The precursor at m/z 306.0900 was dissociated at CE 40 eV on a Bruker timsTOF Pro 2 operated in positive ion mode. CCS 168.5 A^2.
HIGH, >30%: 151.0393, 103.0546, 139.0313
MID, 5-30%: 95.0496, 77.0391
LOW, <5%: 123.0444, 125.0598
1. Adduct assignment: [M+H]+
2. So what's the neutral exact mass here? 305.0819
3. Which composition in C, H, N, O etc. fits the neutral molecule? C16H16ClNO3
4. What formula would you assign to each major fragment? 151.0393 C8H7O3+, 139.0313 C8H8Cl+, 103.0546 C8H7+, 95.0496 C6H7O+, 77.0391 C6H5+
5. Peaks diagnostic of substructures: 77.0391 = phenyl
6. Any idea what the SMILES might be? COc1ccc(C(=O)NCCc2ccc(Cl)cc2)c(O)c1
